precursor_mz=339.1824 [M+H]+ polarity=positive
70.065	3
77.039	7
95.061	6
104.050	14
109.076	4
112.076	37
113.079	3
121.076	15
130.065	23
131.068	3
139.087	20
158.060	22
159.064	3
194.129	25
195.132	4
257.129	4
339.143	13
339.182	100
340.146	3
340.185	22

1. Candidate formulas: C19H22N4O2 (+2.5 ppm), C16H26ClF3N2 (+4.3 ppm), C15H28ClFN2O3 (-6.3 ppm), C17H21F3N4 (+9.7 ppm); 38 CHNOPSFCl formulas within 10 ppm
2. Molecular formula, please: C19H22N4O2
3. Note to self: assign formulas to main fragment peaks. 194.129 C10H16N3O+, 158.060 C10H8NO+, 139.087 C7H11N2O+, 130.065 C9H8N+, 121.076 C7H9N2+, 112.076 C6H10NO+, 104.050 C7H6N+, 77.039 C6H5+
4. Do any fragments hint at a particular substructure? 77.039 = phenyl
5. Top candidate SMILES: Cc1cnn(CC2CN(Cc3cc(-c4ccccc4)no3)CCO2)c1
6. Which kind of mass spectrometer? Bruker timsTOF Pro 2
7. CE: stepped 20/40/60 eV
8. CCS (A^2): 183.4
